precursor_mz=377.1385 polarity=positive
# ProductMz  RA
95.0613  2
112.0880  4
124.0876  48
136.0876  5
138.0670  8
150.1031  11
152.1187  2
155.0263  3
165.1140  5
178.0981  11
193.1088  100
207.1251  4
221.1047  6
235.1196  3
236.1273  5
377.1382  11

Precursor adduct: [M+H]+. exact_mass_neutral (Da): 376.1302. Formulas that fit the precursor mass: C17H26Cl2N2O3 (-2.2 ppm), C18H21ClN4O3 (+2.7 ppm), C16H25FN2O3S2 (+5.7 ppm); 128 CHNOPSFCl formulas within 10 ppm. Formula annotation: C18H21ClN4O3. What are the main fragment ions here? 193.1088 C9H13N4O+, 178.0981 C9H12N3O+, 165.1140 C8H13N4+, 150.1031 C8H12N3+, 138.0670 C6H8N3O+, 136.0876 C7H10N3+, 124.0876 C6H10N3+, 112.0880 C5H10N3+. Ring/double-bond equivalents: 10. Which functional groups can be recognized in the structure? amide, lactam, benzene ring, pyrazole, aryl chloride. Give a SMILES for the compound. Cc1cc(N2CCC(NC(=O)COc3ccc(Cl)c(C)c3)C2=O)n(C)n1. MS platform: Bruker timsTOF Pro 2. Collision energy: 40 eV. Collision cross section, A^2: 199.0.
